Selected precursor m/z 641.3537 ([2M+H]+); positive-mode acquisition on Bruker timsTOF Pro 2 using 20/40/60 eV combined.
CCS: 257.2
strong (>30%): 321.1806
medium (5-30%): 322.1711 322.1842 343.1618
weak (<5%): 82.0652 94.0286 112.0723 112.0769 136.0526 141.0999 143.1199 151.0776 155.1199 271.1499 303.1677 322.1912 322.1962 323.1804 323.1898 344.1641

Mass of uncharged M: 320.1736
Which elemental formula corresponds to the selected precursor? C34H49N4O8+
Top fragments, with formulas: 321.1806 C17H25N2O4+
Deduce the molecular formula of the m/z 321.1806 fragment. C17H25N2O4+
Candidate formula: C17H24N2O4
rdbe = 7
Substructure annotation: amide; methoxy; tertiary amine; benzene ring; morpholine; pyrrolidine
Which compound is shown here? 1-[(4aS,7aR)-4-methyl-octahydropyrrolo[3,4-b][1,4]oxazin-6-yl]-2-(2-methoxy-4-methylphenoxy)ethan-1-one
Suggested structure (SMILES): COc1cc(C)ccc1OCC(=O)N1CC2OCCN(C)C2C1
